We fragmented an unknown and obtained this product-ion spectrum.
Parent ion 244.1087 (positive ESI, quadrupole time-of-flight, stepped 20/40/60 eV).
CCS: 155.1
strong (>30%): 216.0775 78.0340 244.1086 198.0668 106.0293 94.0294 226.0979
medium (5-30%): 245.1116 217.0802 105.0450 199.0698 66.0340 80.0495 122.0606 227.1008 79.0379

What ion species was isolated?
[M+H]+
What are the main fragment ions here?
216.0775 C11H10N3O2+; 198.0668 C11H8N3O+; 78.0340 C5H4N+
Which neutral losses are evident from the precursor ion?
C2H4 (ethylene) to 216.0775; C2H6O (ethanol) to 198.0668
Anyone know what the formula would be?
C13H13N3O2
Total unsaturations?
9
Report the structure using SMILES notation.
CCOc1cccc(NC(=O)c2cccnc2)n1
What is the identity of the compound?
N-(6-ethoxypyridin-2-yl)pyridine-3-carboxamide
